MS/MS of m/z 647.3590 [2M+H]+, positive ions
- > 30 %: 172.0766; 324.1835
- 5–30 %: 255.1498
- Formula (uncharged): C18H21N5O
- Connectivity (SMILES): CCn1cc(C(=O)N2CCCC2Cn2cncn2)c2ccccc21
- MS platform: Bruker timsTOF Pro 2
- CE: stepped 20/40/60 eV
- Collision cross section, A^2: 246.2
